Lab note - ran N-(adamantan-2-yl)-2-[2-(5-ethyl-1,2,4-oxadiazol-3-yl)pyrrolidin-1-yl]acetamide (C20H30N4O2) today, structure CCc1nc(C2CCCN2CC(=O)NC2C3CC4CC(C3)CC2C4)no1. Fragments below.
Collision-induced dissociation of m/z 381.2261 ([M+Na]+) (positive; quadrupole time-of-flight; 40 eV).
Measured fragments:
82.065 (rel. 10) (C5H8N+)
135.118 (rel. 72) (C10H15+)
261.195 (rel. 100) (C16H25N2O+)
262.192 (rel. 5)
381.225 (rel. 4) (C20H30N4NaO2+)
